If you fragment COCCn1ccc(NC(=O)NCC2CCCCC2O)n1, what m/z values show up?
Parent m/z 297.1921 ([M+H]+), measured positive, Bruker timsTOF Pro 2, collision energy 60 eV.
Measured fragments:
MAJOR (>30%): 136.0517 [C6H6N3O+], 95.0864 [C7H11+], 110.0357 [C4H4N3O+] | MODERATE (5-30%): 108.0566 [C5H6N3+], 81.0453 [C4H5N2+], 110.0720 [C5H8N3+], 93.0708 [C7H9+], 118.0413 [C6H4N3+], 168.0770 [C7H10N3O2+], 109.0402 [C5H5N2O+], 91.0544 [C7H7+], 93.0456 [C5H5N2+]
